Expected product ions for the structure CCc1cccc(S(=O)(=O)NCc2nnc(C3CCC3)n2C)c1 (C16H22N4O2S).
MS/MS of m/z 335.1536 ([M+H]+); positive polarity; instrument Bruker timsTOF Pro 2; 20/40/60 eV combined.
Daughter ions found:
mz <- c(68.0494, 79.0539, 96.0558, 105.0703, 110.0717, 120.0557, 122.0717, 123.0679, 136.0871, 137.0828, 150.1028, 151.0993, 165.1140, 307.1227, 335.1541)
intensity <- c(4, 2, 3, 8, 21, 3, 31, 16, 3, 24, 5, 4, 6, 26, 100)
ion <- c(NA, "C6H7+", "C4H6N3+", "C8H9+", "C5H8N3+", "C6H6N3+", "C6H8N3+", "C5H7N4+", "C7H10N3+", "C6H9N4+", "C8H12N3+", "C7H11N4+", "C8H13N4+", "C14H19N4O2S+", "C16H23N4O2S+")
